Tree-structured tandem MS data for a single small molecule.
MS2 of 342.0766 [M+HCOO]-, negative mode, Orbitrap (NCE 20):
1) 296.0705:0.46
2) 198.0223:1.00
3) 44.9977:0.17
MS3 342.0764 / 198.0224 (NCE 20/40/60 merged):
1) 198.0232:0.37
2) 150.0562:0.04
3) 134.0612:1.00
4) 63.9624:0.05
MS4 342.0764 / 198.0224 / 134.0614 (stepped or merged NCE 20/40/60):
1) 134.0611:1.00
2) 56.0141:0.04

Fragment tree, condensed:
C13H16N3O6S-, minus C5H8N2O3 gives C8H8NO3S-, minus O2S gives C8H8NO-
- Determine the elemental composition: C12H15N3O4S
- Which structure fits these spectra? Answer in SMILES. CNC(=O)c1cccc(S(=O)(=O)N2CCNC(=O)C2)c1
